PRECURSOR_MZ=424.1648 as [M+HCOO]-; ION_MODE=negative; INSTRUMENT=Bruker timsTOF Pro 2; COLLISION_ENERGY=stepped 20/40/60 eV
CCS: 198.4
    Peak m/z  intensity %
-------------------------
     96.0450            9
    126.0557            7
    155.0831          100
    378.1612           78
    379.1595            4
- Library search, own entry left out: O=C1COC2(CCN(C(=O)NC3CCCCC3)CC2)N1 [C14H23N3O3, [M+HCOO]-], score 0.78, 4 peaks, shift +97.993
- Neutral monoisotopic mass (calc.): 379.1663
- Candidate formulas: C16H29NO7S (+0.3 ppm), C19H26ClN3O3 (+0.9 ppm), C14H27Cl2N7O (+3.1 ppm), C15H27F5NO2P (-8.9 ppm); 79 CHNOPSFCl formulas within 10 ppm
- Molecular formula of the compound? C19H26ClN3O3
- What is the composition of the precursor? C20H27ClN3O5-
- For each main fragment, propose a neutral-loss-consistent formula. 378.1612 C19H25ClN3O3-; 155.0831 C7H11N2O2-; 126.0557 C6H8NO2-; 96.0450 C5H6NO-
- Predicted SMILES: CC(C)C(CNC(=O)N1CCC2(CC1)NC(=O)CO2)c1ccc(Cl)cc1
